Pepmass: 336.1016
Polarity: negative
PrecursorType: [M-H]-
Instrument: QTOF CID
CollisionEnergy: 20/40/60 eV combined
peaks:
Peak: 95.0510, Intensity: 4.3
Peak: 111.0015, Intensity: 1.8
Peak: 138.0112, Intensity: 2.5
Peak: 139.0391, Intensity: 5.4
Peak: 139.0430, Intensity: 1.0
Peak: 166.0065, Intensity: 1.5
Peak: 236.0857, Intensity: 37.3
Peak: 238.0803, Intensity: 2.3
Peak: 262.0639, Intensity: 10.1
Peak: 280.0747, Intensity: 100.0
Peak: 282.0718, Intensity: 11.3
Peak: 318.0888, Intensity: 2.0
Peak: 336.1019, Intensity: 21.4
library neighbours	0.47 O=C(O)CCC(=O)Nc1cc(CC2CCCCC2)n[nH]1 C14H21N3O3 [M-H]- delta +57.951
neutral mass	337.1081
formula	C17H20ClNO4
fragments	280.0747 C14H15ClNO3-; 262.0639 C14H13ClNO2-; 236.0857 C13H15ClNO-; 139.0391 C7H7O3-; 95.0510 C6H7O-
smiles	O=C(O)CC1(CC(=O)N2CCC(O)C2c2ccc(Cl)cc2)CC1
